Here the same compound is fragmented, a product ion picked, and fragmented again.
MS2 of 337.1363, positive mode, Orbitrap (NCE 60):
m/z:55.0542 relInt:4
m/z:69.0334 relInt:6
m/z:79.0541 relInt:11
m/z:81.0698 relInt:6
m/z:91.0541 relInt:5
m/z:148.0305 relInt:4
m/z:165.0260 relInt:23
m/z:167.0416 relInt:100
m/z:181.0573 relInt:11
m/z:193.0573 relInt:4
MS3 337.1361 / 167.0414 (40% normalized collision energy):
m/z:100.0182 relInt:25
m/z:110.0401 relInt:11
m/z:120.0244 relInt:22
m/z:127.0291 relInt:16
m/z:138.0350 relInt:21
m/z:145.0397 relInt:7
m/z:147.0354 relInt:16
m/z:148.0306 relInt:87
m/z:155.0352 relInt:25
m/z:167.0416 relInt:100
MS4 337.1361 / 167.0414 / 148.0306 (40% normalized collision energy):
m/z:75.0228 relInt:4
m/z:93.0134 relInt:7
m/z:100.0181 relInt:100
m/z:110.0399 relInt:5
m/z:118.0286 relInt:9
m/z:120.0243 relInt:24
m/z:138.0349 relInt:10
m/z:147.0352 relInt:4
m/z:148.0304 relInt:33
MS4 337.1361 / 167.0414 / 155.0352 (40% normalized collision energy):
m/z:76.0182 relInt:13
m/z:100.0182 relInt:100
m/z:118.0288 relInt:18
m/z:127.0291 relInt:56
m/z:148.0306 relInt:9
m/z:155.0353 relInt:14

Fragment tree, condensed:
C17H19F2N2O3+, minus C9H14O3 gives C8H5F2N2+
Precursor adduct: [M+H]+
Which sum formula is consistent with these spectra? C17H18F2N2O3
Structure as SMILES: C1CC(C(=O)O)OC1C1CCN(c2c(F)cc(C#N)cc2F)CC1
Exam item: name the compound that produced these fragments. (2R,5S)-5-[1-(4-cyano-2,6-difluorophenyl)piperidin-4-yl]oxolane-2-carboxylic acid
